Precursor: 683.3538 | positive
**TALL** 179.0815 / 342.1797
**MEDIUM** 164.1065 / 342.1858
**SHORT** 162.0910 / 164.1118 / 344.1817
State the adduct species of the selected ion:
[2M+H]+
Molecular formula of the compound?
C19H23N3O3
Which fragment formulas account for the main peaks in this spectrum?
342.1797 C19H24N3O3+, 179.0815 C9H11N2O2+, 164.1065 C10H14NO+
Inferred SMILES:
COc1ccc2c(c1)CCCN2C(=O)c1n[nH]c2c1CC(C)OC2C
MS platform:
Bruker timsTOF Pro 2
CE:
40 eV
CCS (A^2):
273.9
